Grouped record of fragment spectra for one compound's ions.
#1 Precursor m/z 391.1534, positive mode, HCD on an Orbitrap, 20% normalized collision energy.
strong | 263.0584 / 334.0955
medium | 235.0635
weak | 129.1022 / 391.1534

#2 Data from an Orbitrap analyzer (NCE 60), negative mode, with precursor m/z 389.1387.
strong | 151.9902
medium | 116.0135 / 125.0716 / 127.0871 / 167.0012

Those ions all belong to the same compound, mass 390.1461 from 391.1534 as [M+H]+; 390.1460 from 389.1387 as [M-H]-.
FORMULA: C19H23ClN4O3
FRAGMENTS: from the [M+H]+ precursor, 334.0955 C16H17ClN3O3+, 263.0584 C13H12ClN2O2+, 235.0635 C12H12ClN2O+, 129.1022 C6H13N2O+
SMILES: CN(CC(=O)NC1CC1)C(=O)C1CCN(c2noc3ccc(Cl)cc23)CC1
